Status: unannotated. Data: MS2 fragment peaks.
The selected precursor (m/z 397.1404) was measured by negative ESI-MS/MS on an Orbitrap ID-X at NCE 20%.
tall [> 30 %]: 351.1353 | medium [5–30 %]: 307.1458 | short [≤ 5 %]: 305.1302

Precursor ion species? [M+HCOO]-. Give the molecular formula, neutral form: C20H20N2O4. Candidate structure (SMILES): O=C(O)c1cccc(C(=O)Nc2cccc(C(=O)N3CCCCC3)c2)c1.
